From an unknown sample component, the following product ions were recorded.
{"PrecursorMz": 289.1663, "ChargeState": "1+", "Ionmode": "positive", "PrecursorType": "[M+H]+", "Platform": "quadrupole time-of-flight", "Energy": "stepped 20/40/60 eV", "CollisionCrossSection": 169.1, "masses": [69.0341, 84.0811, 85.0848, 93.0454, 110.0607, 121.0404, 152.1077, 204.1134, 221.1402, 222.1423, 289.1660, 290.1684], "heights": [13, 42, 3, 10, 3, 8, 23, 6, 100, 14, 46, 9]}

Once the [M+H]+ adduct is accounted for, M = 289.1663 - 1.0073 = 288.1590 Da.
Accurate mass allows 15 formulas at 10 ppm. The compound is C15H20N4O2 (+1.4 ppm, 8 rings plus double bonds).
Product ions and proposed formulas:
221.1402 C11H17N4O+, loss of C4H4O
204.1134 C11H14N3O+, loss of C4H7NO
152.1077 C9H14NO+, loss of C6H7N3O
121.0404 C6H5N2O+, loss of C9H16N2O
93.0454 C5H5N2+, loss of C10H16N2O2
84.0811 C5H10N+, loss of C10H11N3O2; tetrahydropyridinium (piperidine type)
69.0341 C4H5O+, loss of C11H16N4O
Fragment-to-structure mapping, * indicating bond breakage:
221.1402 *N1CCC(NC(=O)c2cnc(C)cn2)CC1
204.1134 *CCC(CC*)NC(=O)c1cnc(C)cn1
152.1077 *C1CCN(C(=O)C2CC2)CC1
121.0404 *C(=O)c1cnc(C)cn1
This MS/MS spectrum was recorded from Cc1cnc(C(=O)NC2CCN(C(=O)C3CC3)CC2)cn1, which has the formula C15H20N4O2.
